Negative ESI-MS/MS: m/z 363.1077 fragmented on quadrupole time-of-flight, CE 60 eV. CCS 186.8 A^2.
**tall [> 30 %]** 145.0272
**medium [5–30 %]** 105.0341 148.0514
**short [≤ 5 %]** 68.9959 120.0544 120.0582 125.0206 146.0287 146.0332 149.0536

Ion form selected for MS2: [M-H]-. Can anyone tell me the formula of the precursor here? C17H14F3N4O2-. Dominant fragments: 148.0514 C7H6N3O-, 145.0272 C7H4F3-, 105.0341 C7H5O-. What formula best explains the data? C17H15F3N4O2. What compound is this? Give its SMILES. O=C1CN(c2ccc(NC(=O)c3ccccc3C(F)(F)F)cn2)CCN1.
